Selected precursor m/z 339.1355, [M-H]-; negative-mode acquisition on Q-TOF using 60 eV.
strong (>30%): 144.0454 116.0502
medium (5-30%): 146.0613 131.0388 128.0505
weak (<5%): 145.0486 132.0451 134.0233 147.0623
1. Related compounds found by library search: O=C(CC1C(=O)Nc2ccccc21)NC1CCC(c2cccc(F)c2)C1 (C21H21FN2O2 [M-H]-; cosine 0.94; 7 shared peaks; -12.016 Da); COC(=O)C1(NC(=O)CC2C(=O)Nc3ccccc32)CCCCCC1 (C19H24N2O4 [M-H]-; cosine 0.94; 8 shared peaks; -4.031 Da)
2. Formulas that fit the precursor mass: C19H20N2O4 (+1.4 ppm), C18H23F2O2P (+7.1 ppm), C16H24N2O4S (-8.5 ppm); 64 CHNOPSFCl formulas within 10 ppm
3. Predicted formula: C19H20N2O4
4. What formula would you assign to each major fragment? 146.0613 C9H8NO-; 144.0454 C9H6NO-; 131.0388 C8H5NO-; 128.0505 C9H6N-; 116.0502 C8H6N-
5. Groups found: amide, lactam, methoxy, benzene ring
6. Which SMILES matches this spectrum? COc1ccc(CNC(=O)C2CC(=O)Nc3ccccc32)c(OC)c1
